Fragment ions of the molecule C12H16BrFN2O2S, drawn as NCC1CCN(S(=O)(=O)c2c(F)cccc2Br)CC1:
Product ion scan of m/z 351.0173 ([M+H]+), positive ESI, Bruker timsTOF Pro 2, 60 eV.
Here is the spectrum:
82.066:0.14;94.022:0.30;96.081:0.22;97.089:0.05;110.017:0.04;112.033:0.04;152.934:0.04;160.940:0.38;172.940:1.00;188.935:0.30;200.947:0.15
CCS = 165.8
